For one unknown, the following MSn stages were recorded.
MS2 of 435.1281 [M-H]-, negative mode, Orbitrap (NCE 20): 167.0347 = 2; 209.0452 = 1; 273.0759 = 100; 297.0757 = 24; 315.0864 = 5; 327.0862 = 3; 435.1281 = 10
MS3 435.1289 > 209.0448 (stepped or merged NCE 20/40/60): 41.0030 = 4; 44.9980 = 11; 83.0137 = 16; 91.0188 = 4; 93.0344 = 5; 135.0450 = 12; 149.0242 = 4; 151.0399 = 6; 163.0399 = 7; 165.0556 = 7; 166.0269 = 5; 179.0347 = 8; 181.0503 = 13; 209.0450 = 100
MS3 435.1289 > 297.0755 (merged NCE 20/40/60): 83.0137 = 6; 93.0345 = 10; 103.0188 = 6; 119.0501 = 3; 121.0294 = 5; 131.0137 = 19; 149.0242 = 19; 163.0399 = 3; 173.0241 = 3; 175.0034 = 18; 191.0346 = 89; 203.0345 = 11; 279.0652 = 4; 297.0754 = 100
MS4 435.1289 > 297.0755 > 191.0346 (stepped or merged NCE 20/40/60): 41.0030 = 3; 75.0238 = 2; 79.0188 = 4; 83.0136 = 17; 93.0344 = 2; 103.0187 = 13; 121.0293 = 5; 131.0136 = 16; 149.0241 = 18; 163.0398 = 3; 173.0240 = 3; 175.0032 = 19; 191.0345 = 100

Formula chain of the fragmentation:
C21H23O10- -(C11H14O5)-> C10H9O5-
C21H23O10- -(C4H10O5)-> C17H13O5- -(C7H6O)-> C10H7O4-
From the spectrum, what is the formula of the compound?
C21H24O10
Class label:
Phenylpropanoids and polyketides > Flavonoids > Flavonoid glycosides
NP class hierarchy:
Shikimates and Phenylpropanoids; Flavonoids
Q: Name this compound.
Trilobatin
Assigned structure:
C1(O)C(O)C(CO)OC(Oc2cc(O)c(C(=O)CCc3ccc(O)cc3)c(O)c2)C1O
Where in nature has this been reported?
Lithocarpus polystachyus, Lithocarpus litseifolius, among others
